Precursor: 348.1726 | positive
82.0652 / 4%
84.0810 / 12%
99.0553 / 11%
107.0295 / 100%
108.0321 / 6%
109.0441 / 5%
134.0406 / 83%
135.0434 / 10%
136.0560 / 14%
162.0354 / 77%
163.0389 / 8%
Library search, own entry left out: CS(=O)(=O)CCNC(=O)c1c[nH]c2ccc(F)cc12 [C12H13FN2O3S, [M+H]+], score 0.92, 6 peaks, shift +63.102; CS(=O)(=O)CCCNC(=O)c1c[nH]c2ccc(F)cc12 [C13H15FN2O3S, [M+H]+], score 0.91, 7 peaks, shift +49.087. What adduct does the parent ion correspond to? [M+H]+. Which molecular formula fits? C18H22FN3O3. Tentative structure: CC(C)OC(=O)N1CCC(NC(=O)c2cc3c(F)cccc3[nH]2)CC1. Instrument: Bruker timsTOF Pro 2. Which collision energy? 60 eV. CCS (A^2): 185.1.
